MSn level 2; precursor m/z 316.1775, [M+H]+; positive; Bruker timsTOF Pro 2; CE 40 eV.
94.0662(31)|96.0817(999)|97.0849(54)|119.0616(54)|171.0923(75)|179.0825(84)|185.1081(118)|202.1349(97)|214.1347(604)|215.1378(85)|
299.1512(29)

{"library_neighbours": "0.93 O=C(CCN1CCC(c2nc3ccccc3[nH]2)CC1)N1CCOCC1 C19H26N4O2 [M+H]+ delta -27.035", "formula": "C16H21N5O2", "fragments": "214.1347 C13H16N3+; 185.1081 C12H13N2+; 96.0817 C6H10N+", "groups": "amide, imide, tertiary amine, urea, benzene ring, piperidine, imidazole", "name": "{3-[4-(1H-1,3-benzodiazol-2-yl)piperidin-1-yl]propanoyl}urea", "smiles": "C1CC(c2nc3ccccc3[nH]2)CCN1CCC(=O)NC(N)=O"}
